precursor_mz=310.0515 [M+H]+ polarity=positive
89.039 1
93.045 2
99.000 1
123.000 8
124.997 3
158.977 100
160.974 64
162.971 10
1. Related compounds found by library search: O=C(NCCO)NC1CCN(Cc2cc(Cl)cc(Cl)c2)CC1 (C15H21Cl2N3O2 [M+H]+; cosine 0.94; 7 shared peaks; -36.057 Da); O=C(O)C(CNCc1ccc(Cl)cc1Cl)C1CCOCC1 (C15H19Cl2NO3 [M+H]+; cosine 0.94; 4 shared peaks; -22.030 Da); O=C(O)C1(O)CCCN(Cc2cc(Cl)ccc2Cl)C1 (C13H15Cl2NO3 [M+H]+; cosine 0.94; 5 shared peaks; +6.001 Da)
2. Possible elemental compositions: C17H8FNO4 (+1.6 ppm), C14H13Cl2N3O (+2.1 ppm), C10H5F2N7O3 (+6.6 ppm); 71 CHNOPSFCl formulas within 10 ppm
3. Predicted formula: C14H13Cl2N3O
4. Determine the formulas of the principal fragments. 158.977 C7H5Cl2+; 123.000 C7H4Cl+
5. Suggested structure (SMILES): c1cc(Cl)c(Cl)c(CN(C)C(=O)c2cnc(C)cn2)c1
6. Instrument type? Bruker timsTOF Pro 2
7. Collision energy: 40 eV
8. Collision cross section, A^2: 164.3
